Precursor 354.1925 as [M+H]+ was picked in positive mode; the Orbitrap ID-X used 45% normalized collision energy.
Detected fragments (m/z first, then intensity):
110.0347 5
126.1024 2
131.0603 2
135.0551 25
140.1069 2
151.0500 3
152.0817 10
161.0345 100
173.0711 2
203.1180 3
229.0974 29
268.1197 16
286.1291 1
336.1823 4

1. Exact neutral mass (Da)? 353.1852
2. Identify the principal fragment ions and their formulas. 336.1823 C19H22N5O+; 268.1197 C14H14N5O+; 229.0974 C13H13N2O2+; 161.0345 C8H5N2O2+; 152.0817 C7H10N3O+; 135.0551 C7H7N2O+; 110.0347 C4H4N3O+
3. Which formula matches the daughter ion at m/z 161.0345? C8H5N2O2+
4. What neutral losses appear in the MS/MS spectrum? H2O (water) to 336.1823
5. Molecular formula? C19H23N5O2
6. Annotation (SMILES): CC(C)c1cc(NC(=O)c2ccc3c(c2)[nH]c(=O)n3C2CCCC2)n[nH]1
